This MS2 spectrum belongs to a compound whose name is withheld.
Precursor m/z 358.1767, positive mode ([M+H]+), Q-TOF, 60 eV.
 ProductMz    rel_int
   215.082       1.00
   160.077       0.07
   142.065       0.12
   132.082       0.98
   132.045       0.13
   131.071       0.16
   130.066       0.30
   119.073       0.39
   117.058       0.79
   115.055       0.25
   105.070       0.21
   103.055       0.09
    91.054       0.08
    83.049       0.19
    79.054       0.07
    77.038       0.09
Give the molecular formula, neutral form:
C19H23N3O4
Annotation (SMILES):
CCc1ccccc1-n1cc(O)c(C(=O)N2CCOC3(CCOC3)C2)n1
